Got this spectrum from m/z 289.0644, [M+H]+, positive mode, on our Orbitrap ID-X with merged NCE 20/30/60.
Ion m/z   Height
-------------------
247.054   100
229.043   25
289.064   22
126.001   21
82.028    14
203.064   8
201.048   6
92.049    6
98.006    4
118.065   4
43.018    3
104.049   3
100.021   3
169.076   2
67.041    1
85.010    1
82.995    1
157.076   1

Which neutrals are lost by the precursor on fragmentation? C2H2O (ketene) to 247.054. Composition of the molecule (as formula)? C14H12N2O3S. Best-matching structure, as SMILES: CC(=O)N(c1ccccc1)c1nc(C=CC(=O)O)cs1.
